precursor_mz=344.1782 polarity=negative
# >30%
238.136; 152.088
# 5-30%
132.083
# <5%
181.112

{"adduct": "[M-H]-", "neutral_mass": "345.1853", "candidate_formulas": "C19H24FN3O2 (+0.6 ppm), C10H27N5O8 (-1.4 ppm), C19H27N3OS (-5.8 ppm), C17H23F4N3 (+7.7 ppm), C9H28ClN9OS (+8.3 ppm); 36 CHNOPSFCl formulas within 10 ppm", "formula": "C19H24FN3O2", "smiles": "CN(C)Cc1ccc(CNC(=O)N(C)Cc2ccc(O)cc2)cc1F", "instrument": "Bruker timsTOF Pro 2", "collision_energy": "stepped 20/40/60 eV", "ccs": "182.2"}
